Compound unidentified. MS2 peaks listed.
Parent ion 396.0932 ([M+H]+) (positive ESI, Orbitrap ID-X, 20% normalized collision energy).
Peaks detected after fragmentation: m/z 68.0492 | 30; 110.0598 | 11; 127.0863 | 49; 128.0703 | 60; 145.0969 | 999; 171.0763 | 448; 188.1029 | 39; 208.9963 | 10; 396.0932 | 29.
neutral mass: 395.0845
precursor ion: C17H23BrN3O3+
fragments: 188.1029 C7H14N3O3+, 171.0763 C7H11N2O3+, 145.0969 C6H13N2O2+, 128.0703 C6H10NO2+, 127.0863 C6H11N2O+
formula: C17H22BrN3O3
rdbe: 8
groups: amide; alcohol; urea; benzene ring; pyrrolidine; aryl bromide
smiles: C1C(CC(N)=O)C(O)CN1C(=O)NCC1(c2cccc(Br)c2)CC1
